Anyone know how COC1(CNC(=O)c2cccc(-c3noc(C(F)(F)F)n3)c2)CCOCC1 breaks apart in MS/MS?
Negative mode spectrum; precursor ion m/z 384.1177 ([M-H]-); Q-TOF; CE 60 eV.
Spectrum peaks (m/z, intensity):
86.999|10 107.045|24 136.996|100
Collision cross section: 202.6
